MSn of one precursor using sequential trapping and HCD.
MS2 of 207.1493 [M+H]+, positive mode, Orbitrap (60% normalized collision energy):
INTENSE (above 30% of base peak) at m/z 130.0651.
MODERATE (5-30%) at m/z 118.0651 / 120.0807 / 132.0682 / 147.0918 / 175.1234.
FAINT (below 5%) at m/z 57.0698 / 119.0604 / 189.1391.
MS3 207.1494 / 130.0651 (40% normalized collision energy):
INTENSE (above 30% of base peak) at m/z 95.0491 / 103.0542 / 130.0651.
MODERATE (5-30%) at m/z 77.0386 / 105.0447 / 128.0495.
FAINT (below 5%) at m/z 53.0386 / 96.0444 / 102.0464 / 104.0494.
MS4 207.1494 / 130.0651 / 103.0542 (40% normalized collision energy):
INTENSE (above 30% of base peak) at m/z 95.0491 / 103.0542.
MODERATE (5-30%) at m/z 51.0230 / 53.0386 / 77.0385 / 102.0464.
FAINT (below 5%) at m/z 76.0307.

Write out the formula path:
C12H19N2O+, minus C3H11NO gives C9H8N+, minus CHN gives C8H7+
- Molecular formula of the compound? C12H18N2O
- Class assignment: Benzene and substituted derivatives / Toluenes
- Molecular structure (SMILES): Cc1cc(CCCC)ccc1N=CNO
